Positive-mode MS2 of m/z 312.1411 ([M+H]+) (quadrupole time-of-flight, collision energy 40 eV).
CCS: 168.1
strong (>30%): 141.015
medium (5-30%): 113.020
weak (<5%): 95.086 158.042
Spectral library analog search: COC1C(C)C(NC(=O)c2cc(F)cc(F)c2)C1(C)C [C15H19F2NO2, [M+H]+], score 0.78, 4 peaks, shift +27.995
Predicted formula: C16H19F2NO3
Top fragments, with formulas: 141.015 C7H3F2O+, 113.020 C6H3F2+, 95.086 C7H11+
Detected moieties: ester, amide, methoxy, benzene ring, aryl fluoride
Structure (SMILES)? C1(NC(=O)c2ccc(F)c(F)c2)(C(=O)OC)CCC(C)CC1
